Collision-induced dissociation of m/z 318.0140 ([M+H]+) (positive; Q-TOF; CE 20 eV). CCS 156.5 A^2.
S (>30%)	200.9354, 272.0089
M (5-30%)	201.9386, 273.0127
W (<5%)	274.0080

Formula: C12H13BrFNO3
Smiles: CC(C)C(NC(=O)c1cc(F)ccc1Br)C(=O)O
Name: (2R)-2-[(2-bromo-5-fluorophenyl)formamido]-3-methylbutanoic acid
